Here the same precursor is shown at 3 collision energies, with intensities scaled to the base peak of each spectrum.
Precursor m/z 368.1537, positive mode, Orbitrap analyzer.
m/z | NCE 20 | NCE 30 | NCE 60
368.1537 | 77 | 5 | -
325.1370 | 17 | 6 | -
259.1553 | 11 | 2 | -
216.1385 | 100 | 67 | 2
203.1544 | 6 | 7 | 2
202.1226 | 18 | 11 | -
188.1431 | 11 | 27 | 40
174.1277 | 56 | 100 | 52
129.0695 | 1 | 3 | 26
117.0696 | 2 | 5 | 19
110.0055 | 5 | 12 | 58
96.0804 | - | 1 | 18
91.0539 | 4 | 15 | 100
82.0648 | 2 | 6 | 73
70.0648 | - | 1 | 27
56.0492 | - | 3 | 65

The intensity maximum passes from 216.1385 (C14H18NO+) at low energy to 91.0539 (C7H7+) at high energy.
Question: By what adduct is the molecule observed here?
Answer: [M+H]+
Question: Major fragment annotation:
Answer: 216.1385 C14H18NO+, 202.1226 C13H16NO+, 188.1431 C13H18N+, 174.1277 C12H16N+, 129.0695 C10H9+, 117.0696 C9H9+, 96.0804 C6H10N+, 91.0539 C7H7+
Question: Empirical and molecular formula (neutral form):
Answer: C19H21N5OS
Question: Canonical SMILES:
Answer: O=C(Cn1nnnc1-c1ccsc1)N1CCC(Cc2ccccc2)CC1
